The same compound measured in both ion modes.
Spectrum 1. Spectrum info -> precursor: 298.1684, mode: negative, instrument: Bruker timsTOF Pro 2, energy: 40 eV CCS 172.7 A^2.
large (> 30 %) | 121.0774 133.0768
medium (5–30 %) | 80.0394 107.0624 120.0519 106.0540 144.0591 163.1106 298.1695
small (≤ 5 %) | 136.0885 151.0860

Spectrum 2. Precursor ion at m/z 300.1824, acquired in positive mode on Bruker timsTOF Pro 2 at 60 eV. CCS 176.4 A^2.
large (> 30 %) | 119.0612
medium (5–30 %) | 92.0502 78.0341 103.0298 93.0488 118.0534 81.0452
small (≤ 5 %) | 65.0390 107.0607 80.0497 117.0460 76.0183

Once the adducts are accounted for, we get 299.1757 from 298.1684 as [M-H]-; 299.1751 from 300.1824 as [M+H]+.
Q: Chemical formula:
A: C16H21N5O
Q: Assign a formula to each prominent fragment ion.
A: from the [M+H]+ precursor, 119.0612 C7H7N2+, 118.0534 C7H6N2+, 103.0298 C6H3N2+, 92.0502 C6H6N+, 78.0341 C5H4N+
Q: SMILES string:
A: c1cn[nH]c1C1OCCCC1CNCc1cc(C#N)n(C)c1
